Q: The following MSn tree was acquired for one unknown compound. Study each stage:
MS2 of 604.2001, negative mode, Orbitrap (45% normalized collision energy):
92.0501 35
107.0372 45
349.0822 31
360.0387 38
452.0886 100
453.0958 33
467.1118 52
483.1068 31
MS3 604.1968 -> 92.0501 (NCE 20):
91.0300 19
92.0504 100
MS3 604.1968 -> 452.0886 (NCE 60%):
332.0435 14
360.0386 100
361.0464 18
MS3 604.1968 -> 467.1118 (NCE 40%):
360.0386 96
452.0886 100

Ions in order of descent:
C32H26F4N5O3- -(C26H20F4N4O3)-> C6H6N-
Which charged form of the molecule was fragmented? [M-H]-
Give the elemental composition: C32H27F4N5O3
Which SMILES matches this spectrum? CCOc1ccc(-n2c(C(C)N(Cc3cccnc3)C(=O)Cc3ccc(F)c(C(F)(F)F)c3)nc3ncccc3c2=O)cc1
